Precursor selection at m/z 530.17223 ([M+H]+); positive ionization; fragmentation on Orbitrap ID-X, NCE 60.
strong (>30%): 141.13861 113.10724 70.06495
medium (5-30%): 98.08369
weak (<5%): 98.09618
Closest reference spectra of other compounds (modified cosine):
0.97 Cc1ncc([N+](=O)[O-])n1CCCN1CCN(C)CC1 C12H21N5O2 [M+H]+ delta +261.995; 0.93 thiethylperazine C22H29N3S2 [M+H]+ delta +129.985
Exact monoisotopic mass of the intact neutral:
529.1647
Formula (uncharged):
C26H29Cl2N5O3
Interpreted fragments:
141.13861 C8H17N2+, 113.10724 C6H13N2+, 98.08369 C5H10N2+, 70.06495 C4H8N+
Into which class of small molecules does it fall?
Aminoquinolines and derivatives
Give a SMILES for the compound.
COc1cc(Nc2c(C#N)cnc3cc(OCCCN4CCN(C)CC4)c(OC)cc23)c(Cl)cc1Cl
Compound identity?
Bosutinib
